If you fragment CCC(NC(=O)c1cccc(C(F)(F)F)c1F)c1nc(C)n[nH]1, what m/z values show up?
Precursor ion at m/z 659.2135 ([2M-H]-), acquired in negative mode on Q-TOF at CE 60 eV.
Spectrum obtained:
122.073 100
160.038 6
226.049 10
268.070 40
291.087 44
